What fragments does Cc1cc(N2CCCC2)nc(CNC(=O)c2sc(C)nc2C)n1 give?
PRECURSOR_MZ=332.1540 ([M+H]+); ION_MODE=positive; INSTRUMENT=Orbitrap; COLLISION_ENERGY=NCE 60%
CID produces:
66.034; 31 | 70.065; 505 | 70.995; 151 | 107.060; 90 | 112.021; 573 | 114.037; 22 | 140.016; 999 | 176.118; 71 | 193.145; 21 | 219.124; 32 | 286.109; 94
